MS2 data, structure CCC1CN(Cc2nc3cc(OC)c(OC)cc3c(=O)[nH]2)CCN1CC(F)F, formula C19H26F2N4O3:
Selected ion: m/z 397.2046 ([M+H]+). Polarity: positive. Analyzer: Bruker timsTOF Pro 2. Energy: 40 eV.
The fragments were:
162.0972;100 (C7H12F2N2+)
191.1364;90 (C9H17F2N2+)
219.0774;31 (C11H11N2O3+)
148.0941;8 (C7H12F2N+)
262.1195;7 (C13H16N3O3+)
192.0653;5
111.0921;5 (C6H11N2+)
189.0667;3
397.2069;3 (C19H27F2N4O3+)
207.0775;3 (C10H11N2O3+)
190.0508;3 (C10H8NO3+)
98.0969;2 (C6H12N+)
108.0622;2 (C4H8F2N+)
290.1519;2 (C15H20N3O3+)
149.0907;2
